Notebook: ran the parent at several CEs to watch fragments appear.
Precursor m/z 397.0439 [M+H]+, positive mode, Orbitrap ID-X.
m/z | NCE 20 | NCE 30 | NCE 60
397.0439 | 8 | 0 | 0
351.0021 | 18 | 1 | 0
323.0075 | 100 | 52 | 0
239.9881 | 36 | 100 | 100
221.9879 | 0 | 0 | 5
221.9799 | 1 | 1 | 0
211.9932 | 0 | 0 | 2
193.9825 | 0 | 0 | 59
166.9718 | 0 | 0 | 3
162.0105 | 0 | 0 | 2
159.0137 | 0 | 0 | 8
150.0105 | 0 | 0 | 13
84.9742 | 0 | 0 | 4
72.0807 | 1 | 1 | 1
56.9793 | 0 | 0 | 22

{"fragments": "351.0021 C15H12ClN2O2S2+; 323.0075 C14H12ClN2OS2+; 193.9825 C9H5ClNS+; 56.9793 C2HS+", "formula": "C17H17ClN2O3S2", "smiles": "CCOC(=O)C1CSCCN1C(=O)c1csc(-c2ccccc2Cl)n1"}
